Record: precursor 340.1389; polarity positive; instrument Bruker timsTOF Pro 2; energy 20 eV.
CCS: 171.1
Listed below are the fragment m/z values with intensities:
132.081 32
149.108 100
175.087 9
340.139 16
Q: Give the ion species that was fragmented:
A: [M+H]+
Q: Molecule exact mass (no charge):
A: 339.1307
Q: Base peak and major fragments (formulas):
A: 175.087 C10H11N2O+
Q: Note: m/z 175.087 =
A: C10H11N2O+
Q: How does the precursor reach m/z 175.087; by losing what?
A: C5H6F3N3
Q: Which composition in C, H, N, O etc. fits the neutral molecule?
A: C15H16F3N5O
Q: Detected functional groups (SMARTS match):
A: urea, pyridine, pyrazole, trifluoromethyl
Q: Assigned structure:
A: Cn1cc(NC(=O)NC2CCCc3cccnc32)c(C(F)(F)F)n1
